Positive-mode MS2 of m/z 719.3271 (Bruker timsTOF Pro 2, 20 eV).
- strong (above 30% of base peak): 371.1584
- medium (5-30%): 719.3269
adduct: [2M+Na]+
formula: C18H24N2O5
